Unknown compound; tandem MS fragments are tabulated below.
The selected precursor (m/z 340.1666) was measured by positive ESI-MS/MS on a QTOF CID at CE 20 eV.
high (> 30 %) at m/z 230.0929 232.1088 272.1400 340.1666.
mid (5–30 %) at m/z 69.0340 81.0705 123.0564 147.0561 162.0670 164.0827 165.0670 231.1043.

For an [M+H]+ ion, the uncharged species has mass 340.1666 - 1.0073 = 339.1593 Da.
A 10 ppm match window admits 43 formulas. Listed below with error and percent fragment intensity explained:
C12H21N9OS +1.0 ppm, 100%
C17H26NO4P -1.8 ppm, 100%
C19H21N3O3 +3.0 ppm, 100%
Candidate C19H21N3O3 preferred (+3.0 ppm, RDBE 11); candidates such as C12H21N9OS achieve the same coverage only with more heteroatom kinds.
MS2 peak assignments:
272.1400 C15H18N3O2+, loss of C4H4O
232.1088 C12H14N3O2+, loss of C7H8O
230.0929 C12H12N3O2+, loss of C7H10O
164.0827 C8H10N3O+, loss of C11H12O2
162.0670 C8H8N3O+, loss of C11H14O2
147.0561 C8H7N2O+, loss of C11H15NO2
81.0705 C6H9+, loss of C13H13N3O3
Matched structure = N-{4-[(5-cyclopropyl-1,2,4-oxadiazol-3-yl)methoxy]phenyl}cyclohex-3-ene-1-carboxamide, C19H21N3O3, O=C(Nc1ccc(OCc2noc(C3CC3)n2)cc1)C1CC=CCC1
